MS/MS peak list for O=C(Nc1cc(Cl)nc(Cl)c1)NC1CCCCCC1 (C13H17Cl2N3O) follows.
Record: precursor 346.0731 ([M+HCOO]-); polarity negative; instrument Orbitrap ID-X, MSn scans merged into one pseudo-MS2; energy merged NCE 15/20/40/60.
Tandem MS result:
| m/z | rel. int. | ion |
|---|---|---|
| 160.967 | 100 |  |
| 89.014 | 54 | C5HN2- |
| 300.066 | 34 |  |
| 50.003 | 2 | C3N- |
